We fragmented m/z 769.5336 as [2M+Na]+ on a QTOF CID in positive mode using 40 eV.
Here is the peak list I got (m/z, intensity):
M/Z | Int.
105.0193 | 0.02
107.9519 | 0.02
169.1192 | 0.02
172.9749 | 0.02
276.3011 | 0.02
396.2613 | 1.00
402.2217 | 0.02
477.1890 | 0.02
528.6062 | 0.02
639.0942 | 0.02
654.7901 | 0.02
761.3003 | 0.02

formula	C22H35N3O2
smiles	COc1ccc2c(c1)CCCC2CNC(=O)NC1CCN(CC(C)C)CC1
